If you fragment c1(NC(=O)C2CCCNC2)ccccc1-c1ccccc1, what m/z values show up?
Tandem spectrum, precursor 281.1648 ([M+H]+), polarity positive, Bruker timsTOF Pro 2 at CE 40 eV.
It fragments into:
- Large, above 30% of base peak: 84.0817 [C5H10N+]
- Medium, 5-30%: 170.0971 [C12H12N+],178.0654 [C13H8N+],112.0764 [C6H10NO+],196.0765 [C13H10NO+]
- Small, below 5%: 182.0968 [C13H12N+],263.1548 [C18H19N2+],234.1291 [C17H16N+],193.0890 [C14H11N+]
CCS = 170.5
